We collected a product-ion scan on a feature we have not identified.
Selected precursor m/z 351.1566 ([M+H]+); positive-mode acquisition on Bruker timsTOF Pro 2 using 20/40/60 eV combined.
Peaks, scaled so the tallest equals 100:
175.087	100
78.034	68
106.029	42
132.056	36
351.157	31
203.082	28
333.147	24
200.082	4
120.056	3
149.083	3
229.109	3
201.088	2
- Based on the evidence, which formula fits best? C18H18N6O2
- What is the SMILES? O=C(NCc1nnc2ccccn12)C1CCCN1C(=O)c1ccccn1
